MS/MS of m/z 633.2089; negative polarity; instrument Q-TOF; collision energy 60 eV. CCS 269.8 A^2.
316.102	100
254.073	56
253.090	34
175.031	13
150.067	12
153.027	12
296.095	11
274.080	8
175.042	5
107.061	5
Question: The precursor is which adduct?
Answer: [2M-H]-
Question: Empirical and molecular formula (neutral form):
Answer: C15H13F2N5O
Question: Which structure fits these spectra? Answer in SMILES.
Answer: N#Cc1cc(F)c(N2CCC(c3cc(O)nc(N)n3)C2)c(F)c1
